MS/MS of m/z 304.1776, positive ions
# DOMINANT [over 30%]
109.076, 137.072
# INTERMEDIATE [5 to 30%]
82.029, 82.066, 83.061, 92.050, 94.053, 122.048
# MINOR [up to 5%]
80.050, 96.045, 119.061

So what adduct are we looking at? [M+H]+. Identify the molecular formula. C15H21N5O2. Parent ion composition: C15H22N5O2+. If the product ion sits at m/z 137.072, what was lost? C8H13N3O. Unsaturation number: 8. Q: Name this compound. 3-ethyl-1-methyl-N-[(1S,2R)-2-(1H-pyrazol-4-yloxy)cyclopentyl]-1H-pyrazole-4-carboxamide. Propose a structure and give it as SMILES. C1(NC(=O)c2cn(C)nc2CC)CCCC1Oc1cn[nH]c1. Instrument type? Bruker timsTOF Pro 2. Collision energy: 60 eV. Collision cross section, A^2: 175.8.
